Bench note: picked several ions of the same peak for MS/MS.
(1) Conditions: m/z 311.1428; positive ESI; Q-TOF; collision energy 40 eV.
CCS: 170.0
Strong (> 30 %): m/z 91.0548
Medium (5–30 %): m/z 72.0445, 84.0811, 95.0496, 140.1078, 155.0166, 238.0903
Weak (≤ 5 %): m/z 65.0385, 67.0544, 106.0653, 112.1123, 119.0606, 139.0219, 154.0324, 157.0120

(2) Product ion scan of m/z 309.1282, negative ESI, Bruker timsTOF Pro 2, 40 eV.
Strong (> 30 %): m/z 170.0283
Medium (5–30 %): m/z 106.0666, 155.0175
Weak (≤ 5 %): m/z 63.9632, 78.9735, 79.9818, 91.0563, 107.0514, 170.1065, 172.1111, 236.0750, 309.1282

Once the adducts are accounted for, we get 310.1355 from 311.1428 as [M+H]+; 310.1355 from 309.1282 as [M-H]-.
formula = C15H22N2O3S
fragments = from the [M+H]+ precursor, 155.0166 C7H7O2S+; 140.1078 C8H14NO+; 95.0496 C6H7O+; 91.0548 C7H7+; 84.0811 C5H10N+
smiles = c1cc(S(=O)(=O)NC2(C(=O)NCC)CCCC2)ccc1C
